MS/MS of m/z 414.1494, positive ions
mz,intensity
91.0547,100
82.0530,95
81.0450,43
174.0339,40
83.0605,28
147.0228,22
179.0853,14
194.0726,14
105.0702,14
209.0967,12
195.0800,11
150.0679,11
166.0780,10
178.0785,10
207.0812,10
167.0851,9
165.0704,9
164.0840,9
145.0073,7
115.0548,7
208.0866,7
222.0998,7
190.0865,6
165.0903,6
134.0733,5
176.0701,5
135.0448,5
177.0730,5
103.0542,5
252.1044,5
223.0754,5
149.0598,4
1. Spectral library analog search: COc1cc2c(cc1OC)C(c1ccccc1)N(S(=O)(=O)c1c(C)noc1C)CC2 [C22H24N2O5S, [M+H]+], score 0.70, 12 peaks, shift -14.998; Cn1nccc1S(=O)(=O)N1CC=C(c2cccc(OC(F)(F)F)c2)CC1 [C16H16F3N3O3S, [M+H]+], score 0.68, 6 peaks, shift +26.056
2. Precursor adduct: [M+H]+
3. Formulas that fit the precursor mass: C20H28ClNO4S (-1.5 ppm), C21H23N3O4S (+2.9 ppm), C21H24ClN5S (-4.8 ppm), C13H24FN5O7S (+9.9 ppm); 161 CHNOPSFCl formulas within 10 ppm
4. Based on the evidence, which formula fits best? C21H23N3O4S
5. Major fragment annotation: 209.0967 C15H13O+, 179.0853 C14H11+, 166.0780 C13H10+, 105.0702 C8H9+, 91.0547 C7H7+, 83.0605 C4H7N2+, 82.0530 C4H6N2+, 81.0450 C4H5N2+
6. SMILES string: C1CN(S(=O)(=O)c2ccnn2C)C(c2ccccc2)c2cc(OC)c(OC)cc21
7. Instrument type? Bruker timsTOF Pro 2
8. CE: 60 eV
9. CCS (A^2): 197.2
